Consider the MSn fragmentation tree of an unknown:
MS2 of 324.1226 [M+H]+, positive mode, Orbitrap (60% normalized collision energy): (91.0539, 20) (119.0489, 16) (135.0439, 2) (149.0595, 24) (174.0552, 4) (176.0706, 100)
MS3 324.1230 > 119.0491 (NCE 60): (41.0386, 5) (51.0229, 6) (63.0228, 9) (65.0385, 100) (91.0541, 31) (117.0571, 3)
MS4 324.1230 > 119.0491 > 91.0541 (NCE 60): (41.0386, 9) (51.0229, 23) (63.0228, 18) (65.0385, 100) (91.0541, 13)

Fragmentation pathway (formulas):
C19H18NO4+ -(C11H11NO3)-> C8H7O+ -(CO)-> C7H7+
Formula	C19H17NO4
Smiles	c1cc2c(c3c1CC1c4cc5c(cc4CCN1C3)OCO5)OCO2
Name	(S)-Stylopine
Main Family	Papaveraceae
